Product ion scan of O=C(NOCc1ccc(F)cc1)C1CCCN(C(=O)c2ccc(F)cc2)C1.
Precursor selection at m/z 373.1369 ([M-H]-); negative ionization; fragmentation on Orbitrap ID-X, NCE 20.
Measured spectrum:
373.137|100 [C20H19F2N2O3-]
125.040|77 [C7H6FO-]
264.091|36 [C13H13FN2O3-]
95.030|32 [C6H4F-]
41.998|24 [CNO-]
138.036|7 [C7H5FNO-]
123.025|7 [C7H4FO-]
204.082|3 [C12H11FNO-]
206.098|2 [C12H13FNO-]
169.030|2
